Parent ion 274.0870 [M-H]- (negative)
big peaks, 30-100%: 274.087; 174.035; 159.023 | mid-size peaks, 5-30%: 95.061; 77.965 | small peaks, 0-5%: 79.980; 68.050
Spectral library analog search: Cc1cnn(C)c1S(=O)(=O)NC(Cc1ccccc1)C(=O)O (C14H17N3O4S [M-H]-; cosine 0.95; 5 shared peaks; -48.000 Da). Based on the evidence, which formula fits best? C10H17N3O4S. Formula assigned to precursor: C10H16N3O4S-. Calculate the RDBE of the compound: 4. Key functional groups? carboxylic acid; sulfonamide; pyrazole. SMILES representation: Cc1cnn(C)c1S(=O)(=O)NC(C(=O)O)C(C)C. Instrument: Bruker timsTOF Pro 2. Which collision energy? stepped 20/40/60 eV. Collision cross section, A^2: 154.8.
